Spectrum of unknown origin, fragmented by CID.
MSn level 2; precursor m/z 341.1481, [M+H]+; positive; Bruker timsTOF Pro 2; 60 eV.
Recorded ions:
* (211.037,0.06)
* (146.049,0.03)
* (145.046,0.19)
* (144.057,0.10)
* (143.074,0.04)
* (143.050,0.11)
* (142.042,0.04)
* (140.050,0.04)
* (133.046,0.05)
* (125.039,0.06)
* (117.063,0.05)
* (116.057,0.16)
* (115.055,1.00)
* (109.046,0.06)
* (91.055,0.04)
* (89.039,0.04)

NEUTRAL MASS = 340.1399
PRECURSOR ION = C17H20F3N2O2+
FRAGMENTS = 211.037 C11H6F3O+, 145.046 C7H7F2O+, 144.057 C10H8O+, 125.039 C7H6FO+, 91.055 C7H7+, 89.039 C7H5+
DIAGNOSTIC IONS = 91.055 = benzyl/tropylium
FORMULA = C17H19F3N2O2
RDBE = 8
GROUPS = amide; nitrile; benzene ring; trifluoromethyl
NAME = N-(2-cyano-2-methylethyl)-N-ethyl-2-[2-(trifluoromethoxy)phenyl]cyclopropane-1-carboxamide
SMILES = CCN(CC(C)C#N)C(=O)C1CC1c1ccccc1OC(F)(F)F
